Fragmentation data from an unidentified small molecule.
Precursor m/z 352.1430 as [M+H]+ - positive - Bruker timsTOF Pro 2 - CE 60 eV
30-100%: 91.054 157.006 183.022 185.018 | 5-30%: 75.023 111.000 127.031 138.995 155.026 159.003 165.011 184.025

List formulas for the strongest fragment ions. 183.022 C9H8ClO2+, 165.011 C9H6ClO+, 157.006 C7H6ClO2+, 155.026 C8H8ClO+, 138.995 C7H4ClO+, 111.000 C6H4Cl+, 91.054 C7H7+, 75.023 C6H3+. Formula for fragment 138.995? C7H4ClO+. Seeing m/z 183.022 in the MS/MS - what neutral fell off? C8H15N3O. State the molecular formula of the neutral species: C17H22ClN3O3. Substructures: tertiary amine; urea; benzene ring; piperidine; aryl chloride. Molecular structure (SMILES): O=C1NCCN1C1CCCN(Cc2cc3c(cc2Cl)OCCO3)C1.
